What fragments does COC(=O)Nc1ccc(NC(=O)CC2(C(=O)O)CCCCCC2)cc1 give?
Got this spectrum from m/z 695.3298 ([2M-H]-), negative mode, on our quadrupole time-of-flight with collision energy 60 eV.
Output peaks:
106.0530 = 13 | 109.1018 = 3 = C8H13- | 133.0402 = 23 = C7H5N2O- | 137.0965 = 5 = C9H13O- | 165.0668 = 83 = C8H9N2O2- | 181.0870 = 100 = C10H13O3- | 271.1447 = 14 = C16H19N2O2- | 297.1242 = 20 = C17H17N2O3- | 303.1711 = 39 = C17H23N2O3- | 315.1348 = 78 = C17H19N2O4- | 329.1510 = 73 = C18H21N2O4- | 347.1605 = 52 = C18H23N2O5-
Ion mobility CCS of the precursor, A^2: 263.5
